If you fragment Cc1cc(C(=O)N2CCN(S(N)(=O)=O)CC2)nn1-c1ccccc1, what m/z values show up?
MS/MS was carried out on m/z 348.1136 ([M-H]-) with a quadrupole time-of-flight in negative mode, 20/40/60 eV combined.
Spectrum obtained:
77.966[39.1] 78.974[3.8] 79.982[3.9] 116.051[61.5] 121.008[2.5] 157.077[8.4] 200.083[3.3] 226.098[3.0] 269.141[11.0] 348.114[100.0]
